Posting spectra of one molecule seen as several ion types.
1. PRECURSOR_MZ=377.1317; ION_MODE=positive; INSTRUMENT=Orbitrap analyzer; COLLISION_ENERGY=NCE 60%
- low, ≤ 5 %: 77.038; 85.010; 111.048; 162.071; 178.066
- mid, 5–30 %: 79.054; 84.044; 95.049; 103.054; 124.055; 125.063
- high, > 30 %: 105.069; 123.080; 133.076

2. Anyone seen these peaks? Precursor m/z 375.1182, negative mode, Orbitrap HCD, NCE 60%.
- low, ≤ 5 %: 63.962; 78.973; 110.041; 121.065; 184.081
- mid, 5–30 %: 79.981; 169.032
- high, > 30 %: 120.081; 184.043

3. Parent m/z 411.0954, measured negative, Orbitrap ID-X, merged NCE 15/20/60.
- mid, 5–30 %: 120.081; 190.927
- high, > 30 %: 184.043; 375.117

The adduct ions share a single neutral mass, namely 376.1244 from 377.1317 as [M+H]+; 376.1255 from 375.1182 as [M-H]-; 376.1260 from 411.0954 as [M+Cl]-.
FORMULA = C19H21FN2O3S
FRAGMENTS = from the [M-H]- precursor, 169.032 C8H9O2S-, 120.081 C8H10N-, 79.981 H2NO2S-
SMILES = c1(S(=O)(=O)NCC2CC(=O)N(c3ccc(F)cc3)C2)ccc(C)c(C)c1
